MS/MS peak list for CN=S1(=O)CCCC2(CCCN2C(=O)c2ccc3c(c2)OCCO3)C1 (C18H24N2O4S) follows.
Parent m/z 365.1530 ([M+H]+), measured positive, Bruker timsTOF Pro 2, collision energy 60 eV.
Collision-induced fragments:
163.040 100 C9H7O3+
244.098 43 C14H14NO3+
135.045 27 C8H7O2+
188.071 18 C11H10NO2+
107.013 18 C6H3O2+
149.060 14 C9H9O2+
161.060 12 C10H9O2+
216.103 9 C13H14NO2+
162.057 9
228.102 9 C14H14NO2+
217.074 8
230.082 5 C13H12NO3+
230.118 5 C14H16NO2+
189.084 5
286.144 4 C17H20NO3+
216.066 3 C12H10NO3+
Ion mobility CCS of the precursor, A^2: 184.5
